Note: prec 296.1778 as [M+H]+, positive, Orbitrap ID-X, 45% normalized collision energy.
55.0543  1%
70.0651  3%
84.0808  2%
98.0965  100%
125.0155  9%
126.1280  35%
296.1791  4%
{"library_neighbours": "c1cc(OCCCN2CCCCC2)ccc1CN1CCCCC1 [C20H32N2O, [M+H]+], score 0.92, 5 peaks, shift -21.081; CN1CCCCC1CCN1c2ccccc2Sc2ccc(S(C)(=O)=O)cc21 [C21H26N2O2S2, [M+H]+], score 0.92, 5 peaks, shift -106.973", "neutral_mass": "295.1703", "formula": "C17H26ClNO", "fragments": "126.1280 C8H16N+; 125.0155 C7H6Cl+; 98.0965 C6H12N+", "groups": "tertiary amine; benzene ring; piperidine; aryl chloride", "smiles": "C(COCCCN1CCCCC1)Cc1ccc(Cl)cc1", "name": "Pitolisant"}
